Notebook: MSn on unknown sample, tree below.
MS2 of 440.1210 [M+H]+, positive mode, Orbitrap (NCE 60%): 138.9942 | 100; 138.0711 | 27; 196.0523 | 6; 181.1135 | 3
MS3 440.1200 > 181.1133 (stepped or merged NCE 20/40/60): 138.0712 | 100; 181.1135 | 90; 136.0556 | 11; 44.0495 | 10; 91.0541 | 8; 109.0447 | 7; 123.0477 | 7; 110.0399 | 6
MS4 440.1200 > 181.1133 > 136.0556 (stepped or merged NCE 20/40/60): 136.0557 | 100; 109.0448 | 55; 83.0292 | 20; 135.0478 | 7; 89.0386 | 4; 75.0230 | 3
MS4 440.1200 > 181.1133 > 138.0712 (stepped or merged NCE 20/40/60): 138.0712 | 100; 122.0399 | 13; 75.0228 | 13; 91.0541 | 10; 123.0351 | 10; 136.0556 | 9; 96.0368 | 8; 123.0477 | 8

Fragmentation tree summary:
C20H24ClFN3O3S+ -(C10H10ClNO3S)-> C10H14FN2+ -(C2H7N)-> C8H7FN+
C20H24ClFN3O3S+ -(C10H10ClNO3S)-> C10H14FN2+ -(C2H5N)-> C8H9FN+
1. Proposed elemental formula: C20H23ClFN3O3S
2. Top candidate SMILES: O=C(NCCCS(=O)(=O)N1CCN(c2ccc(F)cc2)CC1)c1ccc(Cl)cc1
